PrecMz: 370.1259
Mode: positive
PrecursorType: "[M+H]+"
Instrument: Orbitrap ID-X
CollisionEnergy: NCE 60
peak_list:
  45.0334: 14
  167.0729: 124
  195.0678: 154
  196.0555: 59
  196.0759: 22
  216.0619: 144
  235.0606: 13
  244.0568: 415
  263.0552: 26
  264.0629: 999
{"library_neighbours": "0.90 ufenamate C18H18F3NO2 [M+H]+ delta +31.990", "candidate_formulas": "C18H18F3NO4 (-0.5 ppm), C12H19F3N5O3P (+2.3 ppm), C14H28NO4PS2 (-3.0 ppm), C14H20N5O5P (-4.3 ppm); 49 CHNOPSFCl formulas within 5 ppm", "formula": "C18H18F3NO4", "precursor_ion": "C18H19F3NO4+", "rdbe": "9", "name": "Etofenamate", "smiles": "O=C(OCCOCCO)c1ccccc1Nc1cccc(C(F)(F)F)c1"}
